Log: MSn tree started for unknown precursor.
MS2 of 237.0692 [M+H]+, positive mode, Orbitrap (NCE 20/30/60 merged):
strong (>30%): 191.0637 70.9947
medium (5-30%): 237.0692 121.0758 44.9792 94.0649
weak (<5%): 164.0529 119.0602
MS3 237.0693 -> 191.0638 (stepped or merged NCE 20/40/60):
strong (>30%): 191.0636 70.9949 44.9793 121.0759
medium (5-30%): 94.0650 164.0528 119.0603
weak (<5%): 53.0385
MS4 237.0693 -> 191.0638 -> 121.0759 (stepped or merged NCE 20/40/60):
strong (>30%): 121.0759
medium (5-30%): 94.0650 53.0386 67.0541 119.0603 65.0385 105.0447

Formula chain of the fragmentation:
C11H13N2O2S+ -(CH2O2)-> C10H11N2S+
Formula: C11H12N2O2S
Smiles: Cc1ccc(C)n1-c1nc(CC(=O)O)cs1
Name: 2-[2-(2,5-dimethyl-1H-pyrrol-1-yl)-1,3-thiazol-4-yl]acetic acid
